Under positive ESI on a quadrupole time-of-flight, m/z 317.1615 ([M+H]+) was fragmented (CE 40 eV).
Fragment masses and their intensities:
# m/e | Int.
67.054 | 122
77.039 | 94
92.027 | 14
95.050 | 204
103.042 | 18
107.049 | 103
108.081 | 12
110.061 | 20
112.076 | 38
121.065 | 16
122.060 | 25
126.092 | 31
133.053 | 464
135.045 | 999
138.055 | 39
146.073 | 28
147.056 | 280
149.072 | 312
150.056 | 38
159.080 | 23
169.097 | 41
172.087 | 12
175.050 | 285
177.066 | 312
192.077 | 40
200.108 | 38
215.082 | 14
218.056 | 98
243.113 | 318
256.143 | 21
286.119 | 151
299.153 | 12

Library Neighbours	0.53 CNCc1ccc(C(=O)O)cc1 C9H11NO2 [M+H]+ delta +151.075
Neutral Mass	316.1535
Formula	C16H20N4O3
Smiles	CNC(=O)C1CCCC1Nc1nnc(-c2ccc(OC)cc2)o1
